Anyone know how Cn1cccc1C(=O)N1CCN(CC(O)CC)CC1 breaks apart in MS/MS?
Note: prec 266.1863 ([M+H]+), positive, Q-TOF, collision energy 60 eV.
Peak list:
Ion m/z;Abund
78.033;5
80.050;44
108.045;100
Ion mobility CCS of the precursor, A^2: 165.4
